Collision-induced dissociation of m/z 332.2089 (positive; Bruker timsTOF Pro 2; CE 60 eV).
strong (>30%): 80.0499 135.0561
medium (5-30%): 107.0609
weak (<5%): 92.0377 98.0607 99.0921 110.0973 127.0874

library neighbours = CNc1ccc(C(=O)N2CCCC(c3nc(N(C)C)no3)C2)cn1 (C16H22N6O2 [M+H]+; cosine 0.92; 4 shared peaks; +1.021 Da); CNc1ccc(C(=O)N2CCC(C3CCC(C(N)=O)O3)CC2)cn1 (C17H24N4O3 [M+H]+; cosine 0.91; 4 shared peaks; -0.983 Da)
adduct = [M+H]+
neutral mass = 331.2008
formula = C17H25N5O2
fragments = 135.0561 C7H7N2O+; 107.0609 C6H7N2+; 80.0499 C5H6N+
groups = amide, lactam, tertiary amine, pyridine, piperidine
smiles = c1nc(NC)ccc1C(=O)NC1CCN(C2CCN(C)C2=O)CC1
